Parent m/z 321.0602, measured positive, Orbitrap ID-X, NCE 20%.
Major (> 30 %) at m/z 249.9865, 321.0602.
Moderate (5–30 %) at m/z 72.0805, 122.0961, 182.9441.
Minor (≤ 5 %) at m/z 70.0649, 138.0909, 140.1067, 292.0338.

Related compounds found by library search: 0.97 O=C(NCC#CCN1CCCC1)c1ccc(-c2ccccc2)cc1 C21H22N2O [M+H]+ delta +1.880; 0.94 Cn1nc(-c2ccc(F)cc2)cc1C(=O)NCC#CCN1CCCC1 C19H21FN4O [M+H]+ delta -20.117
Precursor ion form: [M+H]+
Empirical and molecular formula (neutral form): C15H17BrN2O
Losses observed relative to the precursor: C4H9N (pyrrolidine) to 249.9865
Structure, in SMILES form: C1CCN(CC#CCNC(=O)c2ccc(Br)cc2)C1
